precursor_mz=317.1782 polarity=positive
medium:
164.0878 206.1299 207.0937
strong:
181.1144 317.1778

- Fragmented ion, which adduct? [M+H]+
- Formulas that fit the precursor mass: C19H25ClN2 (+0.9 ppm), C17H21FN4O (+3.1 ppm), C18H30Cl2 (-4.8 ppm); 24 CHNOPSFCl formulas within 10 ppm
- Best-fit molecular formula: C17H21FN4O
- Formula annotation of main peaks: 207.0937 C11H12FN2O+, 206.1299 C11H16N3O+, 181.1144 C10H14FN2+, 164.0878 C10H11FN+
- SMILES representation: N#CC1(CNC(=O)NC2CCN(c3ccccc3F)C2)CCC1
- MS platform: Bruker timsTOF Pro 2
- CE: 20 eV
- Collision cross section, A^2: 173.5
